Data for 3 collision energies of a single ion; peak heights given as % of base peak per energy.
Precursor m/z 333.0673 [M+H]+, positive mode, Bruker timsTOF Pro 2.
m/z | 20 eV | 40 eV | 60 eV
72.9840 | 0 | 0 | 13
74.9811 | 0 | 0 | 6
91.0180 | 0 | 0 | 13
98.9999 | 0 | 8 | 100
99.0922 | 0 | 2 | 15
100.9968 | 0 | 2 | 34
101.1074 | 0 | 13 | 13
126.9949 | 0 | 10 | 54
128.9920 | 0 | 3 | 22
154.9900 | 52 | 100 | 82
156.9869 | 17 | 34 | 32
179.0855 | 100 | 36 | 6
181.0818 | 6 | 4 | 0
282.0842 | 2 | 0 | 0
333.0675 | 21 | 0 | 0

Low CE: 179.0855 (C6H15N2O2S+) most intense. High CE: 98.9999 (C5H4Cl+) most intense.
Fragments	179.0855 C6H15N2O2S+, 154.9900 C7H4ClO2+, 126.9949 C6H4ClO+, 101.1074 C5H13N2+, 99.0922 C5H11N2+, 98.9999 C5H4Cl+, 91.0180 C6H3O+
Formula	C13H17ClN2O4S
Smiles	CS(=O)(=O)N1CCCN(C(=O)c2ccc(O)c(Cl)c2)CC1
